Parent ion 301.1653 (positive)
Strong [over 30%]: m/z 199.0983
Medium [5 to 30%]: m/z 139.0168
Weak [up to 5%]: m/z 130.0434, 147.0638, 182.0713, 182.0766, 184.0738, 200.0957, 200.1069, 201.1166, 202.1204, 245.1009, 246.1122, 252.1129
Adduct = [M+H]+
Neutral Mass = 300.1586
Formula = C16H20N4O2
Fragments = 246.1122 C12H14N4O2+; 199.0983 C11H11N4+
Smiles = CC(C)(C)OC(=O)C1CCCN1c1ccc2nccnc2n1
Instrument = Bruker timsTOF Pro 2
Collision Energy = 40 eV
Ccs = 169.4
